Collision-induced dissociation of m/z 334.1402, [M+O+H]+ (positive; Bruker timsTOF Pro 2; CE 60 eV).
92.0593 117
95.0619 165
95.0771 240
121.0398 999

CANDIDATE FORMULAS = C16H25ClFNS (-0.1 ppm), C16H19N3O4 (+1.4 ppm), C11H22F3N3O2S (-1.5 ppm), C10H25Cl2N5O2 (-1.6 ppm), C12H15N9O2 (+9.9 ppm); 42 CHNOPSFCl formulas within 10 ppm
FORMULA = C16H19N3O4
FRAGMENTS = 121.0398 C6H5N2O+, 95.0619 C5H7N2+
NAME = 3-[5-(methoxymethyl)furan-2-yl]-N-(pyridin-4-yl)morpholine-4-carboxamide
SMILES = c1(C2COCCN2C(=O)Nc2ccncc2)ccc(COC)o1
